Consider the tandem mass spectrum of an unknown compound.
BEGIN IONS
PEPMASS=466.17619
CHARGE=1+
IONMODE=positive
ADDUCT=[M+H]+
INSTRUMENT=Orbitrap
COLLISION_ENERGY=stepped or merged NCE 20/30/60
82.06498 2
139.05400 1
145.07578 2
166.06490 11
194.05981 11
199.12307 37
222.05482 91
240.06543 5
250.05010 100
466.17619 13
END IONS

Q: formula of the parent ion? C28H24N3O4+. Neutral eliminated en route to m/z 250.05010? C13H16N2O. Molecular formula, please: C28H23N3O4. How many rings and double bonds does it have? 19. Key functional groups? amide; lactam; imide; benzene ring; piperidine. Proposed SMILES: O=C1Nc2ccccc2C1C1CCN(C(=O)c2cccc(N3C(=O)c4ccccc4C3=O)c2)CC1.
